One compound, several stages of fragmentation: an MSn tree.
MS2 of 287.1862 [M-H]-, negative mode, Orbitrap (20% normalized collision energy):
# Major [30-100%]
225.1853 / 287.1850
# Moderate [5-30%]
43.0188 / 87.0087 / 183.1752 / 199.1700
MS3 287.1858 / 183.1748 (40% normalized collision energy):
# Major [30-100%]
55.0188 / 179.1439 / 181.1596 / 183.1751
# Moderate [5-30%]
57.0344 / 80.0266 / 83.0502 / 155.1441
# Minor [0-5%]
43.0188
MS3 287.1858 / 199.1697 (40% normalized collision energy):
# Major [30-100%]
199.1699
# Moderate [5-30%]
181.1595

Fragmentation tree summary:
C15H27O5-, minus C3H4O4 gives C12H23O-
C15H27O5-, minus C3H4O3 gives C12H23O2-
Formula	C15H28O5
Name	2-decyl-3-hydroxypentanedioic acid
Smiles	CCCCCCCCCCC(C(=O)O)C(O)CC(=O)O
